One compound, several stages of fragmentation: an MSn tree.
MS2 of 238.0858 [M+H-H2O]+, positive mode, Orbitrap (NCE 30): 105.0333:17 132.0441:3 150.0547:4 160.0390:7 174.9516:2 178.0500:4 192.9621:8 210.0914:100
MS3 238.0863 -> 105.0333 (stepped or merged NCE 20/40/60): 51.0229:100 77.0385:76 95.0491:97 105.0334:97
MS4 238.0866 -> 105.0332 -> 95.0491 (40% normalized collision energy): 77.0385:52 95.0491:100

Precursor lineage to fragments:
C15H12NO2+ -(C8H7NO)-> C7H5O+
formula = C15H13NO3
smiles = Nc1c(CC(=O)O)cccc1C(=O)c1ccccc1
name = Amfenac
